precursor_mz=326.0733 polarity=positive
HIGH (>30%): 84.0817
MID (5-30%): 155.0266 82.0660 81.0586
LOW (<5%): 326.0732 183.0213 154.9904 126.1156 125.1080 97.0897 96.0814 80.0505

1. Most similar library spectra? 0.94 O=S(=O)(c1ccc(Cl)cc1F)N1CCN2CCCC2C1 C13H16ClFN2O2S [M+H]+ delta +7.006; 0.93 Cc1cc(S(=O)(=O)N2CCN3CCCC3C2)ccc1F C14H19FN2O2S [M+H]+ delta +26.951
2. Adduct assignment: [M+H]+
3. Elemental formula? C14H16ClN3O2S
4. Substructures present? tertiary amine; nitrile; sulfonamide; benzene ring; piperazine; pyrrolidine; aryl chloride
5. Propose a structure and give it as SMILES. N#Cc1ccc(S(=O)(=O)N2CCN3CCCC3C2)cc1Cl
6. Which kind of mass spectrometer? Bruker timsTOF Pro 2
7. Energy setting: 40 eV
8. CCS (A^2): 177.2
